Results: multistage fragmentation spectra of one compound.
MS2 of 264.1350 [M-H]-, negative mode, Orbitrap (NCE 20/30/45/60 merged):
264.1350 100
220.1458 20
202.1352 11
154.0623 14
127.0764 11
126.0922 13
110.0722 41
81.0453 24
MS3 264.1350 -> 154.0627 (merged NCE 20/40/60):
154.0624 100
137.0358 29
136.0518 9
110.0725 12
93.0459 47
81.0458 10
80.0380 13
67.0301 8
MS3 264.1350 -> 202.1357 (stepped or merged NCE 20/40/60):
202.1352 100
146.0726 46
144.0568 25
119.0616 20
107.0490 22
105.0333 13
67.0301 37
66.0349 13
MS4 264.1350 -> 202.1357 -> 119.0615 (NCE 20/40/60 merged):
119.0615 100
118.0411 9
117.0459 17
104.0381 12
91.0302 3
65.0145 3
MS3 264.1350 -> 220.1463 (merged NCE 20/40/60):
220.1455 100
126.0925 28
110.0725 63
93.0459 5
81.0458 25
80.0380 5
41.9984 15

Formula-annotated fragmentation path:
C13H18N3O3- -(C7H10O)-> C6H8N3O2-
C13H18N3O3- -(CH2O3)-> C12H16N3-
C13H18N3O3- -(CO2)-> C12H18N3O-
{"formula": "C13H19N3O3", "smiles": "CC1(C)CC(C(=O)NC(Cc2cnc[nH]2)C(=O)O)C1"}
